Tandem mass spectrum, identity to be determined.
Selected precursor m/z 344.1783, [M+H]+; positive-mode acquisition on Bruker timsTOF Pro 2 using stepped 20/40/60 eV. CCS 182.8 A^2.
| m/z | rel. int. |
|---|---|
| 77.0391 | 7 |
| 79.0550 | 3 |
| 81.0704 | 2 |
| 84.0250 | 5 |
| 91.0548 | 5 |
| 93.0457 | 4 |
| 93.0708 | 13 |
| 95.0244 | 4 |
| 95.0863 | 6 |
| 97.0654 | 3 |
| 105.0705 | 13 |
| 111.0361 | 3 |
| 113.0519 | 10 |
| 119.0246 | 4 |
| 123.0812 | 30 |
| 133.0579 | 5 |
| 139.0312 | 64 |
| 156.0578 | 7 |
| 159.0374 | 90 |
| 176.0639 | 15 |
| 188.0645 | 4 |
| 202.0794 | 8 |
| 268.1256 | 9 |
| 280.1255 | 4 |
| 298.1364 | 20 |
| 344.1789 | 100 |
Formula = C16H23F2N3O3
Smiles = CCOC1CC(NC(=O)c2ccnn2CC(F)F)C12CCOCC2
